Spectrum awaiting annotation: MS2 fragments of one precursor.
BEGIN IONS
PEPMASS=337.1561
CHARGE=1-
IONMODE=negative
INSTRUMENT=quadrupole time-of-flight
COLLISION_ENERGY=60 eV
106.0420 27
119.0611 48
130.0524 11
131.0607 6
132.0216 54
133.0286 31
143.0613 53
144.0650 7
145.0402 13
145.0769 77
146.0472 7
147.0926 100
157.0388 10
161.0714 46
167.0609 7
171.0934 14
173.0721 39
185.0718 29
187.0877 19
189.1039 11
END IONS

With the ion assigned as [M-H]-, the free molecule has mass 337.1561 + 1.0073 = 338.1634.
Within 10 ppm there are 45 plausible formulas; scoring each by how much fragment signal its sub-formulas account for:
C20H22N2O3 +1.0 ppm, 100%
C13H22N8OS -1.0 ppm, 100%
C14H23N6O2P +4.0 ppm, 100%
C13H19FN8O2 +5.5 ppm, 100%
Tie-break: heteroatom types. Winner C20H22N2O3 (+1.0 ppm, RDBE 11); runner-up C13H22N8OS needs more element kinds.
Annotated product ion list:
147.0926 C9H11N2-, loss of C11H10O3
145.0769 C9H9N2-, loss of C11H12O3
143.0613 C9H7N2-, loss of C11H14O3
132.0216 C8H4O2-, loss of C12H17N2O
119.0611 C7H7N2-, loss of C13H14O3
Likely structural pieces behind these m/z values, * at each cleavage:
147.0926 *Nc1cccc2c1CCCN2*
145.0769 *Nc1cccc2c1CCCN2*
143.0613 *Nc1cccc2c1CCCN2*
132.0216 *Oc1ccccc1CC(*)=O
These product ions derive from COc1ccccc1CC(=O)N1CCCc2c(NC(C)=O)cccc21, molecular formula C20H22N2O3.
Exact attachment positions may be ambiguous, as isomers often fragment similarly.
